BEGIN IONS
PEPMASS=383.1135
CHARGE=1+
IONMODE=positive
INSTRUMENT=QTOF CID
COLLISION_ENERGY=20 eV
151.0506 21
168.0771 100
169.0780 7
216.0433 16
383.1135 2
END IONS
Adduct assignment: [M+H]+
Which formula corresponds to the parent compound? C17H14F4N4O2
What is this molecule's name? N-[2,2,2-trifluoro-1-(4-fluoro-1H-indol-3-yl)ethyl]-5H,6H,8H-imidazo[2,1-c][1,4]oxazine-2-carboxamide
Please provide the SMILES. FC(F)(F)C(NC(=O)c1cn2c(n1)COCC2)c1c[nH]c2cccc(F)c12
